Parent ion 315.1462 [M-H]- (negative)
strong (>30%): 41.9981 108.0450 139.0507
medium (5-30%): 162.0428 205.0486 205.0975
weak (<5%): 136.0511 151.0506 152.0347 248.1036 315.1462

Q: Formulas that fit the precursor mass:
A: C16H20N4O3 (-0.2 ppm), C12H24F3N2O2P (+2.3 ppm), C9H17FN10O2 (+4.7 ppm); 19 CHNOPSFCl formulas within 5 ppm
Q: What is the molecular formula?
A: C16H20N4O3
Q: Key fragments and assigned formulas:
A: 205.0975 C11H13N2O2-, 162.0428 C8H6N2O2-, 151.0506 C7H7N2O2-, 139.0507 C6H7N2O2-, 108.0450 C6H6NO-, 41.9981 CNO-
Q: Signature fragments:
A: 41.9981 = cyanate
Q: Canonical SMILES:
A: CC(C)C(NC(=O)c1cccc(=O)n1C)c1nc(C2CC2)no1
Q: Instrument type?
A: Orbitrap ID-X
Q: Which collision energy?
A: NCE 30%
